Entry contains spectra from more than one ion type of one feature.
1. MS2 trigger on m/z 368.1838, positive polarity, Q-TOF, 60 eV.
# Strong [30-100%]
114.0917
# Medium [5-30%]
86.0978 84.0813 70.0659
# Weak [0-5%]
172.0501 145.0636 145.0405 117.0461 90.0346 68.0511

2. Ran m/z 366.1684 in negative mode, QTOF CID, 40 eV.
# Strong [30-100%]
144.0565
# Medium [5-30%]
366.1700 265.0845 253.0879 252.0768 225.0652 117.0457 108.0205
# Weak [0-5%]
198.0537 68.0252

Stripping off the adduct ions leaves 367.1765 from 368.1838 as [M+H]+, 367.1757 from 366.1684 as [M-H]-.
Proposed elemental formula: C18H21N7O2. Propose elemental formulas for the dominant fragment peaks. from the [M+H]+ precursor, 117.0461 C7H5N2+; 114.0917 C6H12NO+; 86.0978 C5H12N+; 84.0813 C5H10N+; 70.0659 C4H8N+. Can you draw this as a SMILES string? O=C(Nc1cnn(CCN2CCOCC2)c1)c1ccc(-n2cnnc2)cc1.
